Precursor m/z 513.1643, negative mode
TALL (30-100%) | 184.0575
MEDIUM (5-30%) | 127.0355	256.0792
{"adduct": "[2M-H]-", "formula": "C12H13F2NO3", "groups": "carboxylic acid; amide; benzene ring", "smiles": "CN(CCC(=O)O)C(=O)c1ccc(C(F)F)cc1", "instrument": "Bruker timsTOF Pro 2", "collision_energy": "40 eV", "ccs": "213.4"}
